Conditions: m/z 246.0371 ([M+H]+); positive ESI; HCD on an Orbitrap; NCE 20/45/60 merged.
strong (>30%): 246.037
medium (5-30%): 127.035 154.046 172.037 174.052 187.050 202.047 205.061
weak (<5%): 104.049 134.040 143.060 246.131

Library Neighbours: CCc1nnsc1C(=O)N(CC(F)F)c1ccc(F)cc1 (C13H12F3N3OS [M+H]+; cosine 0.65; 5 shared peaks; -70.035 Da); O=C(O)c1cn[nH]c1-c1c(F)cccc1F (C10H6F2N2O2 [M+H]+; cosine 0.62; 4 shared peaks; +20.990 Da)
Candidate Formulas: C8H8F5NS (+0.3 ppm), C10H6F3NO3 (-0.6 ppm), C5H7ClF3N5O (+2.9 ppm); 14 CHNOPSFCl formulas within 5 ppm
Formula: C10H6F3NO3
Fragments: 202.047 C9H7F3NO+, 174.052 C8H7F3N+, 154.046 C8H6F2N+
Name: 6-methyl-4-(trifluoromethyl)furo[2,3-b]pyridine-2-carboxylic acid
Smiles: Cc1cc(C(F)(F)F)c2cc(C(=O)O)oc2n1
